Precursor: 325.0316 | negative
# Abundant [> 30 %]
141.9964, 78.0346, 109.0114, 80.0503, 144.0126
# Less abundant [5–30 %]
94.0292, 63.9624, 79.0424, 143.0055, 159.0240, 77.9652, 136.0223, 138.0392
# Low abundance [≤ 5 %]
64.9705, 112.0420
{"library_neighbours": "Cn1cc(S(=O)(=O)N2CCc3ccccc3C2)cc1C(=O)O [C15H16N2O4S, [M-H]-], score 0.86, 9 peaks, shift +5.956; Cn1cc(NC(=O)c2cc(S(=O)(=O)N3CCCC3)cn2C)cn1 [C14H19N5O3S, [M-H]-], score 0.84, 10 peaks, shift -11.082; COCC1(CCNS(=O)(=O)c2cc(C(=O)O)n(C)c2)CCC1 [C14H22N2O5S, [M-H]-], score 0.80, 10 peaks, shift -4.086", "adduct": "[M-H]-", "candidate_formulas": "C13H14N2O4S2 (-1.9 ppm), C10H9F3N2O7 (+8.3 ppm), C8H11F5N2O4S (+8.9 ppm), C9H14N2O9S (-9.6 ppm); 106 CHNOPSFCl formulas within 10 ppm", "formula": "C13H14N2O4S2", "precursor_ion": "C13H13N2O4S2-", "groups": "carboxylic acid; sulfonamide; thiophene", "smiles": "Cn1cc(S(=O)(=O)N2CCc3sccc3C2)cc1C(=O)O", "name": "1-methyl-4-{4H,5H,6H,7H-thieno[3,2-c]pyridine-5-sulfonyl}-1H-pyrrole-2-carboxylic acid", "instrument": "Bruker timsTOF Pro 2", "collision_energy": "60 eV", "ccs": "238.6"}
